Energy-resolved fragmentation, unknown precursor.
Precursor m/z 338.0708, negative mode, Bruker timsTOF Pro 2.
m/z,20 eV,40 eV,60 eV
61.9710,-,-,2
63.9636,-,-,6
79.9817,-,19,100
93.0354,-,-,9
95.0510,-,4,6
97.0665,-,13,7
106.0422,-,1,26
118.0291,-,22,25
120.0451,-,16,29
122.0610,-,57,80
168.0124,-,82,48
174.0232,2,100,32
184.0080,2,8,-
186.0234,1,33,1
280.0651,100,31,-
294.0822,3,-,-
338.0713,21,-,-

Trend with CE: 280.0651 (C13H14NO4S-) dominant early, 79.9817 (H2NO2S-) dominant late.
adduct	[M-H]-
fragments	280.0651 C13H14NO4S-, 186.0234 C7H8NO3S-, 174.0232 C6H8NO3S-, 168.0124 C7H6NO2S-, 122.0610 C7H8NO-, 120.0451 C7H6NO-, 118.0291 C7H4NO-, 106.0422 C7H6O-
formula	C15H17NO6S
smiles	Cc1cc(S(=O)(=O)NCc2cccc(OCC(=O)O)c2)c(C)o1
